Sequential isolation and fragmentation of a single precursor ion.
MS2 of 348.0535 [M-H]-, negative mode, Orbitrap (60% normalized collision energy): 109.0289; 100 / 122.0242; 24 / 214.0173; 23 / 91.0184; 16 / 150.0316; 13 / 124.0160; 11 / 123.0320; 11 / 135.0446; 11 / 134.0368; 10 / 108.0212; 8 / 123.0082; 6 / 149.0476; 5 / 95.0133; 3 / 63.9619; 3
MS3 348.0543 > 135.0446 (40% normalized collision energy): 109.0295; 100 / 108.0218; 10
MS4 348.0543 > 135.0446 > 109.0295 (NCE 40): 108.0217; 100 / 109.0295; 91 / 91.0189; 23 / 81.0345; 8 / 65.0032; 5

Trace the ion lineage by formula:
C16H14NO6S- -(C8H7NO4S)-> C8H7O2- -(C2H2)-> C6H5O2-
MolecularFormula: C16H15NO6S. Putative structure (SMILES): O=C(O)c1ccc(CNS(=O)(=O)c2ccc3c(c2)OCCO3)cc1.
